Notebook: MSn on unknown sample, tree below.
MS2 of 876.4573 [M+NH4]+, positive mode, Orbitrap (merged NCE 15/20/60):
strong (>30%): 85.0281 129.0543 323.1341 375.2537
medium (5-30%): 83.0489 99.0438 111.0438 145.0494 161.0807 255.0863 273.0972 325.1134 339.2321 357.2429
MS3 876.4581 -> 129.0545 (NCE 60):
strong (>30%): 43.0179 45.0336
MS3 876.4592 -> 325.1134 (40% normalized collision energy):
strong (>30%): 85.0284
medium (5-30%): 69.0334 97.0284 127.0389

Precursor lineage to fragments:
C42H70NO18+ -(C36H61NO15)-> C6H9O3+
C42H70NO18+ -(C30H49NO8)-> C12H21O10+
Write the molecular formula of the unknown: C42H66O18
SMILES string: COC1C(O)C(OC2CCC3(C)C(CCC4C3CCC3(C)C(C5=CC(=O)OC5)CCC43O)C2)OC(C)C1OC1OC(COC2OC(CO)C(O)C(O)C2O)C(O)C(O)C1O
Q: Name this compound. Thevetin B
Documented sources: Thevetia peruviana, Thevetia neriifolia and others
